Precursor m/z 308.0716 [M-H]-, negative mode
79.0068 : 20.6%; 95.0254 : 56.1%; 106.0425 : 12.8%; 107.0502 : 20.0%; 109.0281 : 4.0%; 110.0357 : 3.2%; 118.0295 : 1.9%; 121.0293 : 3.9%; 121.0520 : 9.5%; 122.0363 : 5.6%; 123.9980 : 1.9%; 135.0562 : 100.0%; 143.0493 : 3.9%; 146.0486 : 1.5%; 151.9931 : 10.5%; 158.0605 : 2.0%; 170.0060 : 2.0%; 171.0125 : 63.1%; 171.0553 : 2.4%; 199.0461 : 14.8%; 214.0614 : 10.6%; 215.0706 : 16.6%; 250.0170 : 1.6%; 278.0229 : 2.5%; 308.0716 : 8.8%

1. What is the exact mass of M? 309.0783
2. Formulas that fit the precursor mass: C21H11NO2 (-0.3 ppm), C13H15N3O4S (+1.8 ppm), C16H14F3NS (-3.3 ppm), C11H17FNO6P (+3.6 ppm), C9H19F3NO3PS (+4.3 ppm); 56 CHNOPSFCl formulas within 10 ppm
3. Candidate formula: C13H15N3O4S
4. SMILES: c1cc(OCC)cc(C)c1S(=O)(=O)Nc1ccc(O)nn1
5. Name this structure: 4-ethoxy-N-(6-hydroxypyridazin-3-yl)-2-methylbenzene-1-sulfonamide
6. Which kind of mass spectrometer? Bruker timsTOF Pro 2
7. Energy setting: 40 eV
8. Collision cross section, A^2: 172.0
